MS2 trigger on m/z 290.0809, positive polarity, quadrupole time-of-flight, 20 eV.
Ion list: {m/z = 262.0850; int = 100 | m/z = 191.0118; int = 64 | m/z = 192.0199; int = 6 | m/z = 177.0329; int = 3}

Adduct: [M+H-H2O]+
Candidate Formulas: C13H13F4NO3 (+3.4 ppm), C13H16F3NO2S (-3.9 ppm), C12H19Cl2N3O2 (-4.1 ppm), C10H20ClF2NO3S (+7.0 ppm); 57 CHNOPSFCl formulas within 10 ppm
Formula: C13H13F4NO3
Fragments: 262.0850 C12H12F4NO+, 192.0199 C8H4F4O+, 191.0118 C8H3F4O+
Smiles: CC(C)C(NC(=O)c1cccc(C(F)(F)F)c1F)C(=O)O
